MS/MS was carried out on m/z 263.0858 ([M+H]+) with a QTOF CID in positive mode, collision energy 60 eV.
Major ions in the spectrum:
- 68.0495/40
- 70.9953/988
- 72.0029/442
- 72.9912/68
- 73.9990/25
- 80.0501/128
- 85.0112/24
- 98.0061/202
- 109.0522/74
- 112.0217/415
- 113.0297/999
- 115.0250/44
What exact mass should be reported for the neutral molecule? 262.0776
Assign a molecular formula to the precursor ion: C13H15N2O2S+
For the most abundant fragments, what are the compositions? 113.0297 C5H7NS+, 112.0217 C5H6NS+, 109.0522 C6H7NO+, 98.0061 C4H4NS+, 80.0501 C5H6N+
Give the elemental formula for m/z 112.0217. C5H6NS+
Name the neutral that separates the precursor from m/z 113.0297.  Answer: C8H8NO2
What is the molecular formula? C13H14N2O2S
How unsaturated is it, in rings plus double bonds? 8
Which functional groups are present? amide; benzene ring; thiazole
Molecular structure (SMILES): c1cc(OCc2cnc(C)s2)ccc1NC(C)=O
